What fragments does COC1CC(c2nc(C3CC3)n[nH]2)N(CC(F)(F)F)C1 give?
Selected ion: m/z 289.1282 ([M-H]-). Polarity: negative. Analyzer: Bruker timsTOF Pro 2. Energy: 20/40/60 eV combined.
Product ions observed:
mz = { 289.128, 191.074, 217.090, 269.122, 249.116, 197.083, 130.041, 215.093 };
intensity = { 100, 89, 62, 50, 43, 32, 17, 16 };
assignment = ["C12H16F3N4O-", "C9H8FN4-", "C11H10FN4-", "C12H15F2N4O-", "C12H14FN4O-", "", "C7H4N3-", ""]
CCS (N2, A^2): 178.1
